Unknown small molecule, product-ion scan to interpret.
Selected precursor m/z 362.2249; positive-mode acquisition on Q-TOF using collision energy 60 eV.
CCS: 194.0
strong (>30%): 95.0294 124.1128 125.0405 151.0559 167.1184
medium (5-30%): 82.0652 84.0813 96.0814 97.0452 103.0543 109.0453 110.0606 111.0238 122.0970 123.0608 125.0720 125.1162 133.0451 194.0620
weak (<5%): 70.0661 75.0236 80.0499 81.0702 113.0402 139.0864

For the [M+H]+ case the neutral comes to 362.2249 - 1.0073 = 361.2176 Da.
At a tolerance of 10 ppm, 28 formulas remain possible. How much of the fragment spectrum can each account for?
C17H29F2N3O3 -0.2 ppm, 79%
C20H28FN3O2 +3.0 ppm, 96%
C13H25F2N9O +7.2 ppm, 91%
Formula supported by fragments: C20H28FN3O2, +3.0 ppm, RDBE 8.
Diagnostic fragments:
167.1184 C9H15N2O+, loss of C11H14FNO
151.0559 C9H8FO+, loss of C11H21N3O
125.0405 C7H6FO+, loss of C13H23N3O
124.1128 C8H14N+, loss of C12H15FN2O2
122.0970 C8H12N+, loss of C12H17FN2O2
97.0452 C6H6F+, loss of C14H23N3O2
96.0814 C6H10N+, loss of C14H19FN2O2
95.0294 C6H4F+, loss of C14H25N3O2
84.0813 C5H10N+, loss of C15H19FN2O2; tetrahydropyridinium (piperidine type)
In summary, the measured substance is O=C(NC1CCN(C2CC2)CC1)N1CCC(Oc2ccc(F)cc2)CC1, of composition C20H28FN3O2.
